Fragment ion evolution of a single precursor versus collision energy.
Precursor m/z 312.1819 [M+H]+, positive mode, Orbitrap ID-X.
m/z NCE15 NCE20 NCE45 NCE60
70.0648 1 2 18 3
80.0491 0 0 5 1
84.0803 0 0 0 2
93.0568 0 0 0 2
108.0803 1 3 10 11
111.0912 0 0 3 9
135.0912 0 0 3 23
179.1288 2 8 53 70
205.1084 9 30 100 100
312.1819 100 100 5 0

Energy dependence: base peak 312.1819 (C17H22N5O+) at low CE -> 205.1084 (C10H13N4O+) at high CE.
formula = C17H21N5O
smiles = Cc1cccc(NC(=O)Nc2cc(N3CCCCC3)ncn2)c1
